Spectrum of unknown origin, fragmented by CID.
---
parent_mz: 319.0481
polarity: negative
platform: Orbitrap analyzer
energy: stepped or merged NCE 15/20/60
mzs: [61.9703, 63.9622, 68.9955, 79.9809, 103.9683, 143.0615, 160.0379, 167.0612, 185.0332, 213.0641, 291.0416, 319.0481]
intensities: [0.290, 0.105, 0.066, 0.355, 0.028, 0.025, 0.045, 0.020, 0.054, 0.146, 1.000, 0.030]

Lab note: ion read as [M-H]-, so M = 319.0481 + 1.0073 = 320.0554 Da.
The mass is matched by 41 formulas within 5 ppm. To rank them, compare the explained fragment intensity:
C11H11F3N4O2S -0.3 ppm, 100%
C12H15F2N2O2PS -1.9 ppm, 97%
C7H18FN4O3PS2 +3.7 ppm, 97%
C8H18ClFN4O2S2 +3.1 ppm, 96%
C9H22ClN2O2PS2 +1.5 ppm, 95%
Peak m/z 68.9955 is consistent with CF3-, a subformula of C11H11F3N4O2S but not of C12H15F2N2O2PS.
Fragments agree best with C11H11F3N4O2S, which has 7 rings plus double bonds and a -0.3 ppm error.
Fragment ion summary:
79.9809 H2NO2S-, loss of C11H8F3N3
68.9955 CF3-, loss of C10H10N4O2S
63.9622 O2S-, loss of C11H10F3N4
61.9703 NOS-, loss of C11H10F3N3O
Fragment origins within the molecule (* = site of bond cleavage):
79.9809 *S(N)(=O)=O
68.9955 *C(F)(F)F
These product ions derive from NS(=O)(=O)CCc1cn(-c2ccccc2C(F)(F)F)nn1, molecular formula C11H11F3N4O2S.
